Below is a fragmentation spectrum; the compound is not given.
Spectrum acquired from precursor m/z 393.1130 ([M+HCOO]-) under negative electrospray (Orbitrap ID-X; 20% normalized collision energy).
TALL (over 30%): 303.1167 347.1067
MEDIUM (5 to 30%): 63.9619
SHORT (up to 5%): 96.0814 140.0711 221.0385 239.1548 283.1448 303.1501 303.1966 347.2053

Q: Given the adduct [M+HCOO]-, what is the neutral mass? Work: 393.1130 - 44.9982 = 348.1148 Da.
Formula: C17H20N2O4S, +1.2 ppm, RDBE 9 (one of 48 candidates at 5 ppm).
Fragment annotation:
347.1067 C17H19N2O4S-, loss of formic acid from the adduct (CH2O2)
303.1167 C16H19N2O2S-, loss of C2H2O4
63.9619 O2S-, loss of C18H21N2O4
Fragmentation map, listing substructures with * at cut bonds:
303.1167 *C1CCN(S(=O)(=O)c2c(C)ccc3cccnc23)C1CC
Correct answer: CCC1C(C(=O)O)CCN1S(=O)(=O)c1c(C)ccc2cccnc12 with formula C17H20N2O4S
